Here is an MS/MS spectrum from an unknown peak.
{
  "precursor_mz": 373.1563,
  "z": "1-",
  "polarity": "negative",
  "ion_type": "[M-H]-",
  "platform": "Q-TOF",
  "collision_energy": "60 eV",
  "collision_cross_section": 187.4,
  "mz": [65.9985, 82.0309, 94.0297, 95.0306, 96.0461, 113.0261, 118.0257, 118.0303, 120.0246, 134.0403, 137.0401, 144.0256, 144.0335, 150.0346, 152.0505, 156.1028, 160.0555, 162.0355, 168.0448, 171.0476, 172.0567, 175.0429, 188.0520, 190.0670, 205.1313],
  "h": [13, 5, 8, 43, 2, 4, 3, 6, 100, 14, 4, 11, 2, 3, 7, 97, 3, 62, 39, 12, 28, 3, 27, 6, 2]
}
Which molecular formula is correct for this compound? C20H23FN2O4. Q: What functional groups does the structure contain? carboxylic acid; amide; benzene ring; piperidine; aryl fluoride. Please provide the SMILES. O=C(CCc1ncc(-c2ccc(F)cc2)o1)N1CCCC(CCC(=O)O)C1.
